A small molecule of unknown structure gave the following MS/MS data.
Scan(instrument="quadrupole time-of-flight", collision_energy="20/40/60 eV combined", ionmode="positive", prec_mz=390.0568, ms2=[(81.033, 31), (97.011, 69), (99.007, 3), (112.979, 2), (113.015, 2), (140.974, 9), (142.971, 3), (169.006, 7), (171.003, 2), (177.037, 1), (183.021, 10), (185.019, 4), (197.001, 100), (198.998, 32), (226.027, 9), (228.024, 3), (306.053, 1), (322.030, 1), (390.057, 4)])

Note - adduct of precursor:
[M+H]+
Which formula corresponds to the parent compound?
C19H16ClNO4S
Report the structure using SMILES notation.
O=C(c1cc(Cl)c2c(c1)OCCO2)N(Cc1ccco1)Cc1cccs1
